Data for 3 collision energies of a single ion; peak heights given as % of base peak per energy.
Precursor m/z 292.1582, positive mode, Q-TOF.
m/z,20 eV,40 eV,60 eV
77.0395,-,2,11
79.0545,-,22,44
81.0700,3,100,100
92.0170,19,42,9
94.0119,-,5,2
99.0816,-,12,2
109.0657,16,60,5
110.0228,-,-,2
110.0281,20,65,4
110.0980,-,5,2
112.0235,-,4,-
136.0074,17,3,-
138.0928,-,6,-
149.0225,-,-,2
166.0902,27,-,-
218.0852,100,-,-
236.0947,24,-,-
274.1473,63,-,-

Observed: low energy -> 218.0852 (C9H16NO3S+) base peak; high energy -> 81.0700 (C6H9+) base peak.
- Which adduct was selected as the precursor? [M+H]+
- Which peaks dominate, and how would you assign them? 274.1473 C13H24NO3S+, 236.0947 C9H18NO4S+, 218.0852 C9H16NO3S+, 166.0902 C6H16NO2S+, 136.0074 C3H6NO3S+, 110.0281 C2H8NO2S+, 109.0657 C7H9O+, 99.0816 C6H11O+
- Which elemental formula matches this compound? C13H25NO4S
- Report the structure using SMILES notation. CC(C)(C)S(=O)(=O)CCNC(=O)C1(O)CCCCC1
